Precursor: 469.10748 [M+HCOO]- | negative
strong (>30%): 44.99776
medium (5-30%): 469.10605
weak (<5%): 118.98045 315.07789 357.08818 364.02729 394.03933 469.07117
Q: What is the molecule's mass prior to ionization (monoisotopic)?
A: 424.1111
Q: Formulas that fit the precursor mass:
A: C16H25ClF4O4S (-1.3 ppm), C17H23F2O8P (-1.4 ppm), C24H22Cl2N2O (-3.9 ppm), C21H25ClO5S (-4.4 ppm); 130 CHNOPSFCl formulas within 5 ppm
Q: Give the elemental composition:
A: C21H25ClO5S
Q: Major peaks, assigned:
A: 315.07789 C18H16ClO3-
Q: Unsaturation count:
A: 9
Q: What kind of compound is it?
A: Carbohydrates and carbohydrate conjugates
Q: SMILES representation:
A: CCOc1ccc(Cc2cc(C3OC(SC)C(O)C(O)C3O)ccc2Cl)cc1
Q: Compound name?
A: Sotagliflozin
Q: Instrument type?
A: Orbitrap ID-X, MSn scans merged into one pseudo-MS2
Q: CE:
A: merged NCE 15/20/40/60
